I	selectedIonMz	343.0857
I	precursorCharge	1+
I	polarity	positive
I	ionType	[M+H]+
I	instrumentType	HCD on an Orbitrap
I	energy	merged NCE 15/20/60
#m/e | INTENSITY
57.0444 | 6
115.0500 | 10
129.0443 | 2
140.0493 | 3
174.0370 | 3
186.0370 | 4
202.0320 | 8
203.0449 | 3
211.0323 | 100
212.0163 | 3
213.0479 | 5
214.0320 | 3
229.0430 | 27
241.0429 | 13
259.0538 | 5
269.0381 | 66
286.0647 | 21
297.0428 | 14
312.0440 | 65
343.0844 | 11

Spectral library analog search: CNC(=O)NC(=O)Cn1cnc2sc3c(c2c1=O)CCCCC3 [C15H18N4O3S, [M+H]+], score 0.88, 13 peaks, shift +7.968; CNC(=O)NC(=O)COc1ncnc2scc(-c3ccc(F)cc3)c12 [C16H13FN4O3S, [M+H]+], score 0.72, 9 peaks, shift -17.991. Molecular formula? C16H14N4O3S. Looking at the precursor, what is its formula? C16H15N4O3S+. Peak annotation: 312.0440 C15H10N3O3S+, 269.0381 C14H9N2O2S+, 211.0323 C12H7N2S+. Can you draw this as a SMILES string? CNC(=O)NC(=O)Cn1cnc2sc(-c3ccccc3)cc2c1=O.
